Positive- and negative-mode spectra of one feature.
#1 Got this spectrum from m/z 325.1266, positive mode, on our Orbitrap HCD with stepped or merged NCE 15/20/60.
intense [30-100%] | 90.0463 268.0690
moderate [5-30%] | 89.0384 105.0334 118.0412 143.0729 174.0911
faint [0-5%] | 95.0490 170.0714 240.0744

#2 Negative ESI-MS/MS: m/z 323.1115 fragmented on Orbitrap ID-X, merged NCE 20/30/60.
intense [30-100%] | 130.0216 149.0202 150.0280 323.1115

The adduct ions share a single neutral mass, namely 324.1193 from 325.1266 as [M+H]+; 324.1188 from 323.1115 as [M-H]-.
Chemical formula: C15H15F3N4O. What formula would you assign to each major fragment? from the [M-H]- precursor, 150.0280 C4H3F3N3-; 130.0216 C4H2F2N3-. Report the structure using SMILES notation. Nc1cn(Cc2ccc(C(=O)NC3CC3)cc2)nc1C(F)(F)F.
